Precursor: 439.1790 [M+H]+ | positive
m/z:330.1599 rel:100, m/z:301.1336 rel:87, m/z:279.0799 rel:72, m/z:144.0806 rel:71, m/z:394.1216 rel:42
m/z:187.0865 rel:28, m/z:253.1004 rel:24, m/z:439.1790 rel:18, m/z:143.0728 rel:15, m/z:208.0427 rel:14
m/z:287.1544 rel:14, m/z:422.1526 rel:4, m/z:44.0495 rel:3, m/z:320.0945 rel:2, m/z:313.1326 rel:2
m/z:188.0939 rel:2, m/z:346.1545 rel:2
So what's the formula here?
C23H26N4O3S
Which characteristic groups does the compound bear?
amide, sulfonamide, benzene ring, indole
2D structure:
CCn1c(C(=O)NCCc2c[nH]c3ccccc23)cc2cc(S(=O)(=O)N(C)C)ccc21
Proposed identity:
5-(DIMETHYLSULFAMOYL)-1-ETHYL-N-[2-(1H-INDOL-3-YL)ETHYL]-1H-INDOLE-2-CARBOXAMIDE
Which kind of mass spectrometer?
Orbitrap ID-X
Which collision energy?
NCE 20%
